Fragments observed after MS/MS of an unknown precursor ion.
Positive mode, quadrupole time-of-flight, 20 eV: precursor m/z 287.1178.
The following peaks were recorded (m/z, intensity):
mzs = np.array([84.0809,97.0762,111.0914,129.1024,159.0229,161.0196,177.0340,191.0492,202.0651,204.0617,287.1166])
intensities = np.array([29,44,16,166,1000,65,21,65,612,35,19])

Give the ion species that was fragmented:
[M+H]+
Determine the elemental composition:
C11H18N4O3S
Structure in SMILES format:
Cc1n[nH]c(C)c1S(=O)(=O)N(C)CC(=O)NC1CC1
Compound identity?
N-cyclopropyl-2-(N-methyl-3,5-dimethyl-1H-pyrazole-4-sulfonamido)acetamide
